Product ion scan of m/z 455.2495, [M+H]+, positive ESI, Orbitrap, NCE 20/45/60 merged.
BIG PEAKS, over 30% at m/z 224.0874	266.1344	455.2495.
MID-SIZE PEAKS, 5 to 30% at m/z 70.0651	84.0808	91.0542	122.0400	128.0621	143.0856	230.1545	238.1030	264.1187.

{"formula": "C30H31FN2O", "fragments": "266.1344 C18H17FN+, 264.1187 C18H15FN+, 238.1030 C16H13FN+, 230.1545 C15H20NO+, 224.0874 C15H11FN+, 91.0542 C7H7+, 84.0808 C5H10N+, 70.0651 C4H8N+", "diagnostic_ions": "91.0542 = benzyl/tropylium; 84.0808 = tetrahydropyridinium (piperidine type)", "class": "Substituted pyrroles", "smiles": "C(CCCc1cn(-c2ccc(F)cc2)c2ccccc12)N1CCC2(CC1)OCc1ccccc12", "name": "Siramesine"}
